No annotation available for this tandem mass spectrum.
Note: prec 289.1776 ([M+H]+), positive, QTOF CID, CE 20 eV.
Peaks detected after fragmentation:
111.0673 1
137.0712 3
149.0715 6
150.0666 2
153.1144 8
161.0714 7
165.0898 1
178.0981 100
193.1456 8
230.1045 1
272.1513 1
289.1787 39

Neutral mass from [M+H]+: 289.1776 - 1.0073 = 288.1703 Da.
Considering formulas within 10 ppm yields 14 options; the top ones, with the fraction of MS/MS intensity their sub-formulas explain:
C16H23F3O +0.8 ppm, 75%
C14H20N6O +1.6 ppm, 100%
C11H21FN6O2 -2.4 ppm, 94%
C9H20F4N6 +6.1 ppm, 81%
C18H24O3 -7.7 ppm, 75%
Looks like C14H20N6O is the answer: fragments fit, +1.6 ppm, RDBE 8.
Product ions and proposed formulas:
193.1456 C10H17N4+, loss of C4H4N2O
178.0981 C9H12N3O+, loss of C5H9N3
161.0714 C9H9N2O+, loss of C5H12N4
153.1144 C7H13N4+, loss of C7H8N2O
149.0715 C8H9N2O+, loss of C6H12N4
The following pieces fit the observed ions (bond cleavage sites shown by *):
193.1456 *C1CCCN1Cc1ncnn1C(C)C
178.0981 *CN1CCCC1c1ccc(O)nn1
153.1144 *CN(*)Cc1ncnn1C(C)C
149.0715 *CCCC(*)c1ccc(O)nn1
Conclusion: 6-(1-{[1-(propan-2-yl)-1H-1,2,4-triazol-5-yl]methyl}pyrrolidin-2-yl)pyridazin-3-ol, C14H20N6O, CC(C)n1ncnc1CN1CCCC1c1ccc(O)nn1.
